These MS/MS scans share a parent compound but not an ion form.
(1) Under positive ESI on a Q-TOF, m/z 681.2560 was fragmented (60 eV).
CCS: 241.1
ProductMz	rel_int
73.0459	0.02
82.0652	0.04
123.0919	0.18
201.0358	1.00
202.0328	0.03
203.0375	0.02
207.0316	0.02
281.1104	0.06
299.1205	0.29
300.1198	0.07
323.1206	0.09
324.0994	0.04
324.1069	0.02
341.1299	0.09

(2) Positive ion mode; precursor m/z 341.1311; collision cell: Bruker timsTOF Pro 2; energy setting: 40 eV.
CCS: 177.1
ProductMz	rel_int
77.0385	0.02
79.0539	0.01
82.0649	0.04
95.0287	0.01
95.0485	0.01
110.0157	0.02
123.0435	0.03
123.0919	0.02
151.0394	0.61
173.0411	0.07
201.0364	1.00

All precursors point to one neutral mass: 340.1244 from 681.2560 as [2M+H]+; 340.1238 from 341.1311 as [M+H]+.
formula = C16H18F2N2O4
fragments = from the [2M+H]+ precursor, 323.1206 C16H17F2N2O3+; 299.1205 C14H17F2N2O3+; 201.0358 C9H7F2O3+; 123.0919 C7H11N2+; 82.0652 C5H8N+
smiles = O=C1CC2CCC(CN1)N2C(=O)c1ccc(OC(F)F)c(OC)c1
name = 9-[4-(difluoromethoxy)-3-methoxybenzoyl]-3,9-diazabicyclo[4.2.1]nonan-4-one
